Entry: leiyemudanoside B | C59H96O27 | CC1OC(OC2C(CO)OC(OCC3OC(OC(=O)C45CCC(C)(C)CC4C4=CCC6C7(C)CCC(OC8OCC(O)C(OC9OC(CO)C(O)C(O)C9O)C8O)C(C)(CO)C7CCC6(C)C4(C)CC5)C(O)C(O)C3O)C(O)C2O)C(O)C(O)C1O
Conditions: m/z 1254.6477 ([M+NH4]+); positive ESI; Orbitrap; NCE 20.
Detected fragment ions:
129.0544 66
273.0964 45
279.1079 76
309.1182 100
437.3398 66
455.3542 89
